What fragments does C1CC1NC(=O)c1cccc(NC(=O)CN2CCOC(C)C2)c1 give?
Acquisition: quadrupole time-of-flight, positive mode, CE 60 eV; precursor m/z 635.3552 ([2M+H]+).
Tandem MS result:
strong (>30%): 114.0918
medium (5-30%): 112.0759 318.1822 261.1246
weak (<5%): 203.0822
CCS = 253.4
